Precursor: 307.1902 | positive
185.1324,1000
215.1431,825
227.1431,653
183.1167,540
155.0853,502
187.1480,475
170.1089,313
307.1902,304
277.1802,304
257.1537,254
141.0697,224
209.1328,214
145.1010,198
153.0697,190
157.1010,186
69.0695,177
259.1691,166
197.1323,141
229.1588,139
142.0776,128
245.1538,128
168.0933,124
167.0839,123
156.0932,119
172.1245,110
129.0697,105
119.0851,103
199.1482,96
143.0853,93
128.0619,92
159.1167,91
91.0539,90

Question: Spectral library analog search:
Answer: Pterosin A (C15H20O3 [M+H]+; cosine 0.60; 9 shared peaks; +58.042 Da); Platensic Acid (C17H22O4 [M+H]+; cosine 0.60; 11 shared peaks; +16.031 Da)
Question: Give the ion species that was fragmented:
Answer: [M+H]+
Question: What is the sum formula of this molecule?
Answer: C18H26O4
Question: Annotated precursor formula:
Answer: C18H27O4+
Question: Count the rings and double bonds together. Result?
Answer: 6
Question: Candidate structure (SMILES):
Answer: COC(=O)CCC1(C)C(C)=CC(=O)C23COCC2CCCC13
Question: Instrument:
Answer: Orbitrap ID-X, MSn scans merged into one pseudo-MS2
Question: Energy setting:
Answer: stepped or merged NCE 20/30/40/60
